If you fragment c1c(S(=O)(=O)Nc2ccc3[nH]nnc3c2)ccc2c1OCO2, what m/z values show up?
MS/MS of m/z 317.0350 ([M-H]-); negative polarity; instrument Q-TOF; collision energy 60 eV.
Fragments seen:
30-100%: 91.019 [C6H3O-] 121.030 [C7H5O2-] | 5-30%: 184.992 | 0-5%: 65.003
CCS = 169.6
